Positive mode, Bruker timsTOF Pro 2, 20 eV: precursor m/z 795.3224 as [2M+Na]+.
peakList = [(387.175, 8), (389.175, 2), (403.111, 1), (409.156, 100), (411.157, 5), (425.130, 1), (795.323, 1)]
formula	C21H26N2O3S
rdbe	10
